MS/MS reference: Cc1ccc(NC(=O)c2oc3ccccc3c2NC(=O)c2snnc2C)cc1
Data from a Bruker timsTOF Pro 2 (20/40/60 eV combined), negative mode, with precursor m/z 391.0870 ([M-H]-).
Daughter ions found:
strong (>30%): 291.0774 [C17H11N2O3-] 303.1143 391.0866 [C20H15N4O3S-]
medium (5-30%): 70.9961 102.0349 [C7H4N-] 158.0247 [C9H4NO2-] 230.0279 287.0829
CCS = 194.3
